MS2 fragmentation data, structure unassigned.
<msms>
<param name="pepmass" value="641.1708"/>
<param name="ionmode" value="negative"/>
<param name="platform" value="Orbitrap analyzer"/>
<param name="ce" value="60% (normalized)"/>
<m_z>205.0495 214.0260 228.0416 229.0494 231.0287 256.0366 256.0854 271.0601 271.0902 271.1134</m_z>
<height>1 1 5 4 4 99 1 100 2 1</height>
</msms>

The [M+HCOO]- assignment implies a neutral mass of 641.1708 - 44.9982 = 596.1726 Da.
Q: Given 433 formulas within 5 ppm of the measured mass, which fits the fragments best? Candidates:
C27H26ClF5N6O2 0.0 ppm, 100%
C20H29FN6O14 0.0 ppm, 100%
C36H28F3O3P -0.4 ppm, 100%
C27H32O15 -2.6 ppm, 98%
Fragment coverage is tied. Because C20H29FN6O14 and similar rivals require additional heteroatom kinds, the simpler C27H32O15 is chosen (-2.6 ppm; RDBE 12).
So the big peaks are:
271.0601 C15H11O5-, loss of C13H22O12
256.0366 C14H8O5-, loss of C14H25O12
229.0494 C13H9O4-, loss of C15H24O13
228.0416 C13H8O4-, loss of C15H25O13
Substructures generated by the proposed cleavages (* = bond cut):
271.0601 *Oc1cc(OC)cc2cc(O)c3c(=O)cc(C)oc3c12
Classification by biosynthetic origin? Polyketides / Xanthones
Which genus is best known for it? Senna
Identified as Isorubrofusarin-6-O-|A-gentiobioside (C27H32O15); SMILES: COc1cc(OC2OC(COC3OC(CO)C(O)C(O)C3O)C(O)C(O)C2O)c2c(c1)cc(O)c1c(=O)cc(C)oc12
